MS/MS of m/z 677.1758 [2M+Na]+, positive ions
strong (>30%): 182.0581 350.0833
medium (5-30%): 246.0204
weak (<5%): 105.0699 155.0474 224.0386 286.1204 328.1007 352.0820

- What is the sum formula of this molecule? C18H17NO3S
- Write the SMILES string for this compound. CC(c1ccccc1)S(=O)(=O)Cc1cc(-c2ccccc2)on1
- Instrument: Bruker timsTOF Pro 2
- Which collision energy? 40 eV
- Collision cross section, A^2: 255.0
